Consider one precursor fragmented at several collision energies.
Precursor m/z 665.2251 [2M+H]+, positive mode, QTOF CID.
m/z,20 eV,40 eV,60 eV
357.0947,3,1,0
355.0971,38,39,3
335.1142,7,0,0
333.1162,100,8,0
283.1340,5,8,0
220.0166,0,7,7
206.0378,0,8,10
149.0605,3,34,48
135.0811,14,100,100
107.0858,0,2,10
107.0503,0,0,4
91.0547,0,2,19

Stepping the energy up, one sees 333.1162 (C18H21O4S+) lose its lead to 135.0811 (C9H11O+).
{"fragments": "333.1162 C18H21O4S+, 149.0605 C9H9O2+, 135.0811 C9H11O+, 91.0547 C7H7+", "formula": "C18H20O4S", "smiles": "CCOc1ccccc1CS(=O)Cc1cccc2c1OCCO2"}
